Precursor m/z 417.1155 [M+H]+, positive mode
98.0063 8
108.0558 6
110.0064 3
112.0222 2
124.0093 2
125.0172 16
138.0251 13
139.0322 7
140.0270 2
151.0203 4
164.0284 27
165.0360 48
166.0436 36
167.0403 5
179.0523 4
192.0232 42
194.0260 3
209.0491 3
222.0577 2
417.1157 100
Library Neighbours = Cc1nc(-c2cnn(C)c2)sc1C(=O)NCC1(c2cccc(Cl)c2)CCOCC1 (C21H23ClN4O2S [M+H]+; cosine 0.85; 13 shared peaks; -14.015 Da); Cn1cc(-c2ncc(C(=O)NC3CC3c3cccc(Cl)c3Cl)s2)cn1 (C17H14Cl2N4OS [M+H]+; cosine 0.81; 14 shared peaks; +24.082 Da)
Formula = C20H21ClN4O2S
Fragments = 192.0232 C8H6N3OS+; 166.0436 C7H8N3S+; 164.0284 C7H6N3S+
Smiles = c1(C(=O)NCC2(c3cccc(Cl)c3)CCOCC2)cnc(-c2cnn(C)c2)s1
Instrument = Bruker timsTOF Pro 2
Collision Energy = 20/40/60 eV combined
Ccs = 203.2
